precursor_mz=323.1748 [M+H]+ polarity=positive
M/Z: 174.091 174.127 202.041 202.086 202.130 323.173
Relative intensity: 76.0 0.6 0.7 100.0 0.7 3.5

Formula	C20H22N2O2
Fragments	202.086 C12H12NO2+; 174.091 C11H12NO+
Smiles	Cc1ccc(NC(=O)CN2CC(c3ccccc3)CC2=O)cc1C
Instrument	Orbitrap ID-X
Collision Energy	NCE 15
